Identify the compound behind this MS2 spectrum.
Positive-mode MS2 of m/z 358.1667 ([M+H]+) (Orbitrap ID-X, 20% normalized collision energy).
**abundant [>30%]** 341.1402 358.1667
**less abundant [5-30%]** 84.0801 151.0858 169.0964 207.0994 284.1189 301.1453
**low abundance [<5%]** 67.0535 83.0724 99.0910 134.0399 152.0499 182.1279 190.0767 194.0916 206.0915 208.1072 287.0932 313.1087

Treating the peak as [M+H]+ leaves a neutral of 358.1667 - 1.0073 = 357.1594 Da.
29 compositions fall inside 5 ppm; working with C18H20FN5O2 (-1.9 ppm; RDBE 11).
Explaining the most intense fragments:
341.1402 C18H18FN4O2+, loss of ammonia (H3N)
301.1453 C16H18FN4O+, loss of C2H3NO
284.1189 C16H15FN3O+, loss of C2H6N2O
207.0994 C10H13N3O2+, loss of C8H8FN2
84.0801 C5H10N+, loss of C13H11FN4O2; tetrahydropyridinium (piperidine type)
Conclusion: Trelagliptin, C18H20FN5O2, Cn1c(=O)cc(N2CCCC(N)C2)n(Cc2cc(F)ccc2C#N)c1=O.
